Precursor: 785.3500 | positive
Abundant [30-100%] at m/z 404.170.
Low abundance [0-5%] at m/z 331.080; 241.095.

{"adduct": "[2M+Na]+", "formula": "C20H23N5O3", "groups": "amide; benzene ring; pyrazole", "smiles": "n1cc(C)cn1Cc1cc(C(=O)Nc2ccccc2C(=O)N(CC)CC)no1", "instrument": "Bruker timsTOF Pro 2", "collision_energy": "40 eV", "ccs": "274.8"}
